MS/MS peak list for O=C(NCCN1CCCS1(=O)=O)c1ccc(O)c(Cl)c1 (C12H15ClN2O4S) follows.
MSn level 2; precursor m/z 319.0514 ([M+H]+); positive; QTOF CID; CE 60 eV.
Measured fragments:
72.9842  22
84.0809  6
91.0181  13
98.9999  100
126.9948  47
148.0431  14
154.9899  66
CCS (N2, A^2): 168.8
